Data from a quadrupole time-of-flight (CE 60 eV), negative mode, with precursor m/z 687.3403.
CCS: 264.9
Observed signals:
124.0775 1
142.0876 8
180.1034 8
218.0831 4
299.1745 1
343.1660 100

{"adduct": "[2M-H]-", "formula": "C19H24N2O4", "smiles": "O=C(O)C1CCC(NC(=O)C2CC(=O)N(Cc3ccccc3)C2)CC1", "name": "4-(1-benzyl-5-oxopyrrolidine-3-amido)cyclohexane-1-carboxylic acid"}
